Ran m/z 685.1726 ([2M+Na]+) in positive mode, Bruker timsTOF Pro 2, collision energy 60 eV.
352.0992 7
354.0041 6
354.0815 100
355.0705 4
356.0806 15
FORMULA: C14H21NO4S2
FRAGMENTS: 354.0815 C14H21NNaO4S2+
